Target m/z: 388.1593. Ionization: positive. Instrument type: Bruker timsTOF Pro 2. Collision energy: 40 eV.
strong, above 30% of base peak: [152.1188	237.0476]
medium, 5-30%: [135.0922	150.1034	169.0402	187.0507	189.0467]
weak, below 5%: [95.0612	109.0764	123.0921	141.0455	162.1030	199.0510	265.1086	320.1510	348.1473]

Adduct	[M+H]+
Formula	C19H19F2N5O2
Smiles	O=C(c1c[nH]nc1-c1cccc(OC(F)F)c1)N1CCC(c2ccn[nH]2)CC1
